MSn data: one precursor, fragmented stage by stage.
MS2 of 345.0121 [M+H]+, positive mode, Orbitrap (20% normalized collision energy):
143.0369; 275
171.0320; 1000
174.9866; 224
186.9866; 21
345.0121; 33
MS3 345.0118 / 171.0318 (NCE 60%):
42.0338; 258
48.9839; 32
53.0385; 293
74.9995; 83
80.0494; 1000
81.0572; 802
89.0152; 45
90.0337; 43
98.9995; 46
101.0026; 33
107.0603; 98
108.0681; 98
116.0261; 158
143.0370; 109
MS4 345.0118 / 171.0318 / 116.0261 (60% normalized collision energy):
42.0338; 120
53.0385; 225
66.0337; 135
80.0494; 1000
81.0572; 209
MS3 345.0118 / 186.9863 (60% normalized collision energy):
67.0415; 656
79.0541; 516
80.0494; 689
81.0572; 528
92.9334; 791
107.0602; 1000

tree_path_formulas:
C12H15BrClN4O+, minus C5H7BrN2 gives C7H8ClN2O+, minus C2HNO gives C5H7ClN+
C12H15BrClN4O+, minus C6H7ClN2O gives C6H8BrN2+
- Assigned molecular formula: C12H14BrClN4O
- Resolved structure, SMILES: Cc1nn(CC(=O)n2nc(C)c(Br)c2C)c(C)c1Cl
